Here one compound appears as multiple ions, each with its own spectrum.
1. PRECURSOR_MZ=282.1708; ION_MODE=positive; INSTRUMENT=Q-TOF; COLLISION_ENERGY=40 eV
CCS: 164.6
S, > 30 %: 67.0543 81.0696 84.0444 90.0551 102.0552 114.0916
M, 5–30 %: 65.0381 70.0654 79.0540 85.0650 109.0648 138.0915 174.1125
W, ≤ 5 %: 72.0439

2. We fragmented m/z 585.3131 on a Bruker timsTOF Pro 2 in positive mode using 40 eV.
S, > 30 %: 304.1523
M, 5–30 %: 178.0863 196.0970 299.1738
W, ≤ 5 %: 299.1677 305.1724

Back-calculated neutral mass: 281.1635 from 282.1708 as [M+H]+, 281.1619 from 585.3131 as [2M+Na]+.
FORMULA: C15H23NO4
FRAGMENTS: from the [M+H]+ precursor, 114.0916 C6H12NO+; 102.0552 C4H8NO2+; 84.0444 C4H6NO+; 81.0696 C6H9+; 67.0543 C5H7+
SMILES: O=C(O)CCN(C(=O)CC1C=CCC1)C1CCOCC1
